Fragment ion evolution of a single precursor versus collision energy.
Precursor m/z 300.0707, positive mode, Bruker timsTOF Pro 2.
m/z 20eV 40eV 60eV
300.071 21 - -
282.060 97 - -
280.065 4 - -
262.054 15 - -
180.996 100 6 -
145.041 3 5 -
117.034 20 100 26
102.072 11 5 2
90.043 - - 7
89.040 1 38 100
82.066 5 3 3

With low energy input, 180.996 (C8H5O3S+) is the prominent product ion; with high energy input, 89.040 (C4H6FO+) is.
Q: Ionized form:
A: [M+H]+
Q: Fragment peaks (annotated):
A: 282.060 C13H13FNO3S+, 180.996 C8H5O3S+, 102.072 C5H9FN+, 89.040 C4H6FO+
Q: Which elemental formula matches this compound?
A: C13H14FNO4S
Q: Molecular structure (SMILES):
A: o1ccc2cccc(S(=O)(=O)N3CC(F)CC3CO)c12
Q: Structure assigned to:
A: [1-(1-benzofuran-7-sulfonyl)-4-fluoropyrrolidin-2-yl]methanol
